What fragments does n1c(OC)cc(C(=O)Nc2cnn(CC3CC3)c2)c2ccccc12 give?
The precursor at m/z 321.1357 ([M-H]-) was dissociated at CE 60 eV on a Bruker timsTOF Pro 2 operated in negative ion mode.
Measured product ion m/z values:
108.021 34 C4H2N3O-
143.038 100
158.061 11 C10H8NO-
Ion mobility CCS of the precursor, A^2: 186.6
